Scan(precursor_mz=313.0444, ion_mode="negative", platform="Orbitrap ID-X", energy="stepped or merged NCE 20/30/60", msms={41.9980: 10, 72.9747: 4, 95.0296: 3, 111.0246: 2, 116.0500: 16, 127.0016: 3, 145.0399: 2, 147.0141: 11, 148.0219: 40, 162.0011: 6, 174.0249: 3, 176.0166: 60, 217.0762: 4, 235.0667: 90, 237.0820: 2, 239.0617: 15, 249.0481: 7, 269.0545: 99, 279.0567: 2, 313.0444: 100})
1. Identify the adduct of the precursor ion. [M-H]-
2. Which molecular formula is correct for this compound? C16H11FN2O2S
3. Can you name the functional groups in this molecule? lactam, thioether, benzene ring, aryl fluoride
4. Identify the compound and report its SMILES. O=C1CSC2(C(=O)Nc3ccccc32)N1c1cccc(F)c1
5. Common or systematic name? 3'-(3-fluorophenyl)-1,3-dihydrospiro(2H-indole-3,2'-[1,3]thiazolidine)-2,4'-dione
